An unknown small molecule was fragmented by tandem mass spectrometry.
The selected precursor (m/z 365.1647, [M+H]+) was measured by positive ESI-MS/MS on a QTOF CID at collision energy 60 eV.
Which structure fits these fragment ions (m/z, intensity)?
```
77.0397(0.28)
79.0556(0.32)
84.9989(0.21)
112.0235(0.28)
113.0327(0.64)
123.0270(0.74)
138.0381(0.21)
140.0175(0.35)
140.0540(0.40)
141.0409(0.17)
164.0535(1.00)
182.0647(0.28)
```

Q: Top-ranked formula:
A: C17H24N4O3S
Q: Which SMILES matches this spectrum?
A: COC1CC(c2nnc(C)o2)N(C(=O)c2sc(C)nc2CC(C)C)C1
